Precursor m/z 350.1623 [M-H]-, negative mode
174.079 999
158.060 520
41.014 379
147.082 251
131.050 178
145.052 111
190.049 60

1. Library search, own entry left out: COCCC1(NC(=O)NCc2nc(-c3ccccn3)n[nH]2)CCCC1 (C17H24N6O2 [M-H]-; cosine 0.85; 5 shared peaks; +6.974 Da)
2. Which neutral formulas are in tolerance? C19H21N5O2 (+0.1 ppm), C11H22F5N5O2 (+0.6 ppm), C19H29NOS2 (+1.5 ppm), C16H30FNO2S2 (-1.8 ppm), C16H22FN5O3 (-3.1 ppm); 20 CHNOPSFCl formulas within 5 ppm
3. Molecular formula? C19H21N5O2
4. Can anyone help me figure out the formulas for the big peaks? 174.079 C8H8N5-; 158.060 C8H6N4-; 147.082 C10H11O-
5. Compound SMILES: CC(O)(CCc1ccccc1)C(=O)NCc1nc(-c2ccccn2)n[nH]1
6. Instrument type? Orbitrap ID-X
7. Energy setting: NCE 60
